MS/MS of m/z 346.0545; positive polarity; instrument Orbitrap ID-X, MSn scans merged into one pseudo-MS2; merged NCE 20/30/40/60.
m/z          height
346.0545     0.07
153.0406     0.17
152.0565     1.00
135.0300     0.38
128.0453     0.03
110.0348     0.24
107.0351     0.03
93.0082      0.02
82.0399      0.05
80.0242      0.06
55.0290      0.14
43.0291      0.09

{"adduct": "[M+H]+", "neutral_mass": "345.0474", "candidate_formulas": "C10H12N5O7P (-0.6 ppm), C12H19Cl2FNO3P (+2.5 ppm), C12H16ClN5OS2 (-3.6 ppm); 55 CHNOPSFCl formulas within 5 ppm", "formula": "C10H12N5O7P", "fragments": "152.0565 C5H6N5O+, 135.0300 C5H3N4O+, 110.0348 C4H4N3O+", "smiles": "O1C2C(COP1(=O)O)OC(N1C=NC3C(=O)N=C(N)N=C31)C2O"}
